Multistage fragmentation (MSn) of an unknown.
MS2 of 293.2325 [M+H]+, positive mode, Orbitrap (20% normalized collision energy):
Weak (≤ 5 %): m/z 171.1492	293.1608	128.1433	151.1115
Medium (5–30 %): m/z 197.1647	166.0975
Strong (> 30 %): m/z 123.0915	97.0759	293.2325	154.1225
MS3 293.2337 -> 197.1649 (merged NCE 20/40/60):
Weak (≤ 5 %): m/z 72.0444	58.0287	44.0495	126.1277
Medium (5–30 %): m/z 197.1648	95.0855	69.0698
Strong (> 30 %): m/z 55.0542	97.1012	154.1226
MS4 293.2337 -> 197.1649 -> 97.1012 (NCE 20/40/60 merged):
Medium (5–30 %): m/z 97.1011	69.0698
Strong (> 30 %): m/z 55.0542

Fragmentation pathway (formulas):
C16H29N4O+ -(C5H8N2)-> C11H21N2O+ -(C4H8N2O)-> C7H13+
1. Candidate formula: C16H28N4O
2. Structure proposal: Cc1c(C(C)NC(=O)N(C)CC2CCCCC2)cnn1C
3. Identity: 1-(cyclohexylmethyl)-3-[1-(1,5-dimethyl-1H-pyrazol-4-yl)ethyl]-1-methylurea
